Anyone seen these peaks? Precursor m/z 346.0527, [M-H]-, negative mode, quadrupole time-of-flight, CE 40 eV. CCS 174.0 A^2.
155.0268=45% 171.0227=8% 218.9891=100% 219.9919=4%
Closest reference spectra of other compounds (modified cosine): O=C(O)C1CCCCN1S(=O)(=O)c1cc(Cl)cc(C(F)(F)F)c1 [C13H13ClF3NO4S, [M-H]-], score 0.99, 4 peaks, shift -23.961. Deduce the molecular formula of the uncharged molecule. C14H18ClNO5S. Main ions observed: 218.9891 C8H8ClO3S-; 155.0268 C8H8ClO-. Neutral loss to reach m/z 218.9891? C6H9NO2. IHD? 6. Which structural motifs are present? carboxylic acid; methoxy; sulfonamide; benzene ring; piperidine; aryl chloride. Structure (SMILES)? COCc1cc(Cl)cc(S(=O)(=O)N2CCCCC2C(=O)O)c1.
